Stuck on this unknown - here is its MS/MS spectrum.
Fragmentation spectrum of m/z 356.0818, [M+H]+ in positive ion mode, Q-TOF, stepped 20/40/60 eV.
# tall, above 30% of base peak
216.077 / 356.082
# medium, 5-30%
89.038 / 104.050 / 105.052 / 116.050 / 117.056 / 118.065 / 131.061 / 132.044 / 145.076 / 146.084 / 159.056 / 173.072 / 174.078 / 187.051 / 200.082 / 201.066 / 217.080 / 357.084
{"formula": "C16H13N5O3S", "smiles": "n1sc(-c2noc(-c3cc(C4CC4)nc4onc(C)c34)n2)cc1OC"}
